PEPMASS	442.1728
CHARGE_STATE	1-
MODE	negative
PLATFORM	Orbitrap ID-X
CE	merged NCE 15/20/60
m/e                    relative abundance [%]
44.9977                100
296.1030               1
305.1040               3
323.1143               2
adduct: [M+HCOO]-
formula: C20H23N5O4
fragments: 305.1040 C17H13N4O2-
smiles: CCc1nnc(C2CC(O)CN2C(=O)C2=NN(c3cccc(C)c3)C(=O)CC2)o1
